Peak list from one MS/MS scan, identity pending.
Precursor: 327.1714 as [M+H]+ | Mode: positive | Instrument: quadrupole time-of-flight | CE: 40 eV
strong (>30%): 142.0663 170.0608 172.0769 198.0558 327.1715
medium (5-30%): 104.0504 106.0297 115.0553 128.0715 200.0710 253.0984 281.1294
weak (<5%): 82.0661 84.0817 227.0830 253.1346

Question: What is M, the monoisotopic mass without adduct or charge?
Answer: 326.1630
Question: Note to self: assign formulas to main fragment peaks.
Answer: 198.0558 C12H8NO2+, 172.0769 C11H10NO+, 170.0608 C11H8NO+
Question: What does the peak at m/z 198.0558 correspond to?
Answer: C12H8NO2+
Question: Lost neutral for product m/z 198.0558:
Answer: C7H15NO
Question: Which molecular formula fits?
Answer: C19H22N2O3
Question: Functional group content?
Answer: amide, benzene ring, pyridine, piperidine
Question: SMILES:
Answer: CCOC1CCCN(C(=O)c2ccnc(Oc3ccccc3)c2)C1
Question: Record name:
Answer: 4-(3-ethoxypiperidine-1-carbonyl)-2-phenoxypyridine
